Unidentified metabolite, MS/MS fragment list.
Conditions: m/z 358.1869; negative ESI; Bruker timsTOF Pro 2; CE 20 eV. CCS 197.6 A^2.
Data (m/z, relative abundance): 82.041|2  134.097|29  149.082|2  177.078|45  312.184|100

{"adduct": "[M+HCOO]-", "neutral_losses": "CH2O2 (formic acid from the adduct) to 312.184", "formula": "C17H23N5O", "smiles": "CCCc1ccc(NC(=O)NC2CCCn3nc(C)nc32)cc1"}
